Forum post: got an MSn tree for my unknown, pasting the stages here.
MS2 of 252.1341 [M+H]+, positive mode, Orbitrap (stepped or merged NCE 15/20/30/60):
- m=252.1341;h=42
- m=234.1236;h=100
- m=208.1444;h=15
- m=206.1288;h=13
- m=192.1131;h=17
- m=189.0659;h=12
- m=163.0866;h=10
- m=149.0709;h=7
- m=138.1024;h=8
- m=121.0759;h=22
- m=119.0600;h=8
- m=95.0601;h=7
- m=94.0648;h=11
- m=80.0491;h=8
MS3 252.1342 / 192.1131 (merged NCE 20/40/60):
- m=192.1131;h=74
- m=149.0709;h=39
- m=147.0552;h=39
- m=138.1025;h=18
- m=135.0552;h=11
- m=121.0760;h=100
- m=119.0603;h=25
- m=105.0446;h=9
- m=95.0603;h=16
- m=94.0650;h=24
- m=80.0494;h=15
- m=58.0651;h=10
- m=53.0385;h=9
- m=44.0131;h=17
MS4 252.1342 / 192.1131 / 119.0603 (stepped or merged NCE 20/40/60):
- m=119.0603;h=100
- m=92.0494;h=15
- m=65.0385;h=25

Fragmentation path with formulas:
C12H18N3O3+, minus C2H4O2 gives C10H14N3O+, minus C3H7NO gives C7H7N2+
Formula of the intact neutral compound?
C12H17N3O3
Structure, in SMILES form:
CCN1C(=O)CCC(C(=O)O)C1c1cnn(C)c1
